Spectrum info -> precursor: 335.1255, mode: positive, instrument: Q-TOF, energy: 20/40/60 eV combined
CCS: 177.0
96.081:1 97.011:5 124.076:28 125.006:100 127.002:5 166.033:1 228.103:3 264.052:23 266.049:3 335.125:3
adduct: [M+H]+
formula: C17H22N2OS2
smiles: Cc1ccc(C(=O)NC(C)C(c2cccs2)N2CCCC2)s1
